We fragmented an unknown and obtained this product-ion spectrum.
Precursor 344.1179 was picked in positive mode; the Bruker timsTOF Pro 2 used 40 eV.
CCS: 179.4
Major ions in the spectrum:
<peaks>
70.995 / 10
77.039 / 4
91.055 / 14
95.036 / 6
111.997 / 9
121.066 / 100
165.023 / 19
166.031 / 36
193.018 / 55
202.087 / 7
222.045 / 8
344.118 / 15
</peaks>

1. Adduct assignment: [M+H]+
2. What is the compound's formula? C16H17N5O2S
3. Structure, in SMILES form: C(=O)(c1sc(-c2nnc[nH]2)nc1C)N(C)Cc1cccc(OC)c1
